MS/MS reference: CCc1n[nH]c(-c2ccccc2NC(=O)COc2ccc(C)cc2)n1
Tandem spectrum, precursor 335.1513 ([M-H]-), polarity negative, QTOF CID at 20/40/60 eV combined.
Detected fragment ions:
M/Z	INTENSITY (%)
107.051	20
117.046	3
144.046	2
170.049	2
172.076	24
184.088	3
186.091	2
187.099	100
197.084	2
227.094	26
335.152	46
CCS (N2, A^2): 185.6
